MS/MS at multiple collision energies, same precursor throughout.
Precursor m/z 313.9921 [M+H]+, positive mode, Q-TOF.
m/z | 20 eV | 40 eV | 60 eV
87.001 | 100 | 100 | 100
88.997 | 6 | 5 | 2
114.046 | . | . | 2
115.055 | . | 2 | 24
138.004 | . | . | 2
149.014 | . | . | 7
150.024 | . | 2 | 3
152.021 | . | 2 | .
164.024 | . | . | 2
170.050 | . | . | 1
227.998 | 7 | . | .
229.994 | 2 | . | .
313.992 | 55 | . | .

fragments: 115.055 C9H7+, 87.001 C2H3N2S+
formula: C12H9Cl2N3OS
smiles: c1c(C2(NC(=O)c3cnns3)CC2)ccc(Cl)c1Cl
